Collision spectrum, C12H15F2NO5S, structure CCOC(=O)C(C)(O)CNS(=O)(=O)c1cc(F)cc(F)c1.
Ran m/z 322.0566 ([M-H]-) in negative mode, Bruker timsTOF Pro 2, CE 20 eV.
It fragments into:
strong, 30-100% | 248.0197 [C9H8F2NO3S-], 322.0577 [C12H14F2NO5S-], 176.9827 [C6H3F2O2S-]
medium, 5-30% | 276.0150 [C10H8F2NO4S-]
weak, 0-5% | 191.9938, 113.0209 [C6H3F2-]
Ion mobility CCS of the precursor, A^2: 166.3
